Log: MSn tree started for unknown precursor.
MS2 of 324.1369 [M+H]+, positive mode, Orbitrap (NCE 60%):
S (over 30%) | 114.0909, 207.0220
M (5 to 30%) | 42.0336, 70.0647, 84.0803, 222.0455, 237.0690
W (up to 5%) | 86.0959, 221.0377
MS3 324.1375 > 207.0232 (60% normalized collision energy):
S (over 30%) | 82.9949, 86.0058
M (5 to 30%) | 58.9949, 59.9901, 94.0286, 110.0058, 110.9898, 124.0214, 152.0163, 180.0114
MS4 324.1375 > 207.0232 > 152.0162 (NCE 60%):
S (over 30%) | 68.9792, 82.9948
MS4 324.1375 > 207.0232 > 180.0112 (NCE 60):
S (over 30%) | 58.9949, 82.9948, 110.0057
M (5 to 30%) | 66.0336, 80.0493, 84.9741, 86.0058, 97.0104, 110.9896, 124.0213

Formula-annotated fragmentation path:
C15H22N3O3S+ -(C6H15NO)-> C9H7N2O2S+ -(C2HNO)-> C7H6NOS+
C15H22N3O3S+ -(C6H15NO)-> C9H7N2O2S+ -(CHN)-> C8H6NO2S+
Assigned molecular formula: C15H21N3O3S
Structure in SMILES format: COc1ccc(OC)c2sc(NCCN3CCOCC3)nc12
